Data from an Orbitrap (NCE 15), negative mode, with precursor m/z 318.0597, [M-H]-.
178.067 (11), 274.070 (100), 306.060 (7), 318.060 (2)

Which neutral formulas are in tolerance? C10H17Cl2F2N3O2 (+1.2 ppm), C13H19Cl2N3S (-2.2 ppm), C16H14FNO3S (-2.7 ppm), C7H13F3N5O4P (+3.9 ppm), C10H19ClFNO5S (+4.2 ppm); 35 CHNOPSFCl formulas within 5 ppm
Provide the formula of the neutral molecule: C16H14FNO3S
Annotated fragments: 306.060 C15H13FNO3S-; 274.070 C15H13FNOS-
Proposed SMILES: c1cc(C(=O)O)sc1CNC(=O)C1CC1c1ccc(F)cc1
